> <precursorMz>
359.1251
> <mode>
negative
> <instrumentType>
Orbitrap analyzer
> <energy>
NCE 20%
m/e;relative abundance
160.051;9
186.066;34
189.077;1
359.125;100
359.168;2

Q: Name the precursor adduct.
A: [M-H]-
Q: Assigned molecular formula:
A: C19H16N6O2
Q: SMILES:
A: O=C(c1cc(-c2ccccc2)n[nH]1)N1CCc2nc3cc[nH]n3c(=O)c2C1
